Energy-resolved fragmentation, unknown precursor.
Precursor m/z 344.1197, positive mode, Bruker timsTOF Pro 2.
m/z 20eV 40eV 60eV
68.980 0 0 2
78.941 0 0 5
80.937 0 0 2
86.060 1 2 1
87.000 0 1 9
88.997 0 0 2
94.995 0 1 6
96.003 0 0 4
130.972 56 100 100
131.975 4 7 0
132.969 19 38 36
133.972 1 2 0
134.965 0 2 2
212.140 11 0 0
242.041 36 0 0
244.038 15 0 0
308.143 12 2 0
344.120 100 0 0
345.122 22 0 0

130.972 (C5H4ClS+) becomes the base peak at high energy, while 344.120 (C15H23ClN3O2S+) holds that role at low energy.
Adduct	[M+H]+
Formula	C15H22ClN3O2S
Smiles	CC(=O)NCCNC(=O)C1CCN(Cc2ccc(Cl)s2)CC1
